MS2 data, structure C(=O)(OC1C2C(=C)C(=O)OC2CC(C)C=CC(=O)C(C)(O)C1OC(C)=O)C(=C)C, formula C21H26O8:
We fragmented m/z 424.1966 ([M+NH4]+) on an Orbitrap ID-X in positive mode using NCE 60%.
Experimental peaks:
mass/charge | 43.0177 | 45.0334 | 69.0332 | 69.0696 | 79.0539 | 91.0538 | 105.0694 | 117.0696 | 119.0853 | 129.0695 | 143.0853 | 145.1011 | 147.0802 | 154.0777 | 155.0854 | 173.0962
Intensity | 55 | 27 | 100 | 29 | 23 | 33 | 52 | 41 | 41 | 31 | 29 | 68 | 26 | 33 | 57 | 45
